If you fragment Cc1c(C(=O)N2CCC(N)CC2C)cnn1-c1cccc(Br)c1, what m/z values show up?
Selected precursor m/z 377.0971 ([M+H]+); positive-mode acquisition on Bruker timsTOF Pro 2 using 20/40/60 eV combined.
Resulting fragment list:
HIGH, over 30% at m/z 262.9823 [C11H8BrN2O+].
MID, 5 to 30% at m/z 377.0983 [C17H22BrN4O+]	184.0640 [C11H8N2O+]	156.0686 [C10H8N2+]	155.0610 [C10H7N2+].
LOW, up to 5% at m/z 195.9763	129.0584	154.9497 [C6H4Br+].
